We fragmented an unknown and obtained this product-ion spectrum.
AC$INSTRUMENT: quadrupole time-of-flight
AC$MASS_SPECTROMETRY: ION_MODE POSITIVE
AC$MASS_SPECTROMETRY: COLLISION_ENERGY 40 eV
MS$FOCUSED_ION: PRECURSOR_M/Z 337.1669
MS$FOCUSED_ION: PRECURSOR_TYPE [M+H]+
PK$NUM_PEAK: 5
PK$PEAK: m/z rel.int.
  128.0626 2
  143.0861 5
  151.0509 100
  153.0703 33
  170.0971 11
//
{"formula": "C19H20N4O2", "smiles": "NCC(NC(=O)c1cc2n(n1)CCCO2)c1ccc2ccccc2c1", "name": "N-[2-amino-1-(naphthalen-2-yl)ethyl]-5H,6H,7H-pyrazolo[3,2-b][1,3]oxazine-2-carboxamide"}
